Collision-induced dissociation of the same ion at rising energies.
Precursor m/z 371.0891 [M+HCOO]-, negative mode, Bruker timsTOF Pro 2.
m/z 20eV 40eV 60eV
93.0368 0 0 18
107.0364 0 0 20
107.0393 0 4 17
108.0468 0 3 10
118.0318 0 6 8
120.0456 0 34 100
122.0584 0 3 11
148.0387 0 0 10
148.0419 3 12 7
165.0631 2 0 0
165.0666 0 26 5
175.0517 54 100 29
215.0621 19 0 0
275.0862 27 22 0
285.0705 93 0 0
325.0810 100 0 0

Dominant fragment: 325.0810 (C15H15F2N2O2S-) at low energy, 120.0456 (C7H6NO-) at high energy.
Assigned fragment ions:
325.0810 C15H15F2N2O2S-; 285.0705 C15H13N2O2S-; 275.0862 C14H15N2O2S-; 175.0517 C9H7N2O2-; 165.0666 C8H9N2O2-; 148.0387 C8H6NO2-; 120.0456 C7H6NO-
What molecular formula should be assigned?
C15H16F2N2O2S
Q: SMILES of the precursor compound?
O=C(CNc1ccccc1OC(F)F)NCCc1cccs1
